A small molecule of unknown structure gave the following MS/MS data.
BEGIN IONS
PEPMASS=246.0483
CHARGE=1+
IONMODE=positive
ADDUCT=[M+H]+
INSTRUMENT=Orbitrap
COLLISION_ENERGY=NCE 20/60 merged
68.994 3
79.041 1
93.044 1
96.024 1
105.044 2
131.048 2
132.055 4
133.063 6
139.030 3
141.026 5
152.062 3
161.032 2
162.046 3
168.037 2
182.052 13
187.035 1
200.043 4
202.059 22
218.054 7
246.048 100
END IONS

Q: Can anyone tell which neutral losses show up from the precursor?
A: CO (carbon monoxide) to 218.054, CO2 (carbon dioxide) to 202.059, CH2O2 (formic acid (or H2O + CO)) to 200.043
Q: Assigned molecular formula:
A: C9H6F3N3O2
Q: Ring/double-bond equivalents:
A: 7
Q: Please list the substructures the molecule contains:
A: carboxylic acid; pyridine; imidazole; trifluoromethyl
Q: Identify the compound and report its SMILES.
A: Cn1c(C(F)(F)F)nc2cncc(C(=O)O)c21
